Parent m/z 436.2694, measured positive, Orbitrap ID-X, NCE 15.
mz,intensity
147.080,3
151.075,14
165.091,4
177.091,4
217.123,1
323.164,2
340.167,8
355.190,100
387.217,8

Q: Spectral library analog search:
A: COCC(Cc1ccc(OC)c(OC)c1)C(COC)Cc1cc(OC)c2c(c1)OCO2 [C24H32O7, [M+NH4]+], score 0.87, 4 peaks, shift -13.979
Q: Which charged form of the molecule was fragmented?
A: [M+NH4]+
Q: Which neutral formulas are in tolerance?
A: C24H34O6 (+0.1 ppm), C21H26N10 (+3.3 ppm), C13H36ClN8O3P (+4.6 ppm); 42 CHNOPSFCl formulas within 5 ppm
Q: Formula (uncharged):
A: C24H34O6
Q: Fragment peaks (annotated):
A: 387.217 C23H31O5+, 355.190 C22H27O4+, 340.167 C21H24O4+, 177.091 C11H13O2+, 151.075 C9H11O2+
Q: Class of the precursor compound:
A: Lignans, neolignans and related compounds > Dibenzylbutane lignans
Q: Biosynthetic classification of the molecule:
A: Shikimates and Phenylpropanoids / Lignans / Dibenzylbutane lignans
Q: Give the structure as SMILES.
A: COCC(Cc1ccc(OC)c(OC)c1)C(COC)Cc1ccc(OC)c(OC)c1
Q: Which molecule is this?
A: Phyllanthin
Q: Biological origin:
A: Phyllanthus niruri, Phyllanthus amarus, Phyllanthus urinaria and 1 more
